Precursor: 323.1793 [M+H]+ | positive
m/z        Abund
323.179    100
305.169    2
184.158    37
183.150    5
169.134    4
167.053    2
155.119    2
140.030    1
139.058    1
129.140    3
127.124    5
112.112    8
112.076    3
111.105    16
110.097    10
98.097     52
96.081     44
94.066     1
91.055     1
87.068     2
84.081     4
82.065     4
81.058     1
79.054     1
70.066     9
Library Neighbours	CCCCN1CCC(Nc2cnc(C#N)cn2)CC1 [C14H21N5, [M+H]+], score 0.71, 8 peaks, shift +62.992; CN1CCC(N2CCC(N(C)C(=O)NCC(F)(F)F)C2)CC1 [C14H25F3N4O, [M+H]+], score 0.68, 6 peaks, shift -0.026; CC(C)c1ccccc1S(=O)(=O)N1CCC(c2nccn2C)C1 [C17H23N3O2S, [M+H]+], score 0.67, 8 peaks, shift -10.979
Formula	C17H26N2O2S
Fragments	184.158 C10H20N2O+, 183.150 C10H19N2O+, 112.112 C7H14N+, 111.105 C7H13N+, 110.097 C7H12N+, 98.097 C6H12N+, 96.081 C6H10N+, 70.066 C4H8N+
Smiles	CSc1ccc(OC(C)C(=O)NCC2CCCN(C)C2)cc1
Instrument	Bruker timsTOF Pro 2
Collision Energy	20/40/60 eV combined
Ccs	170.4
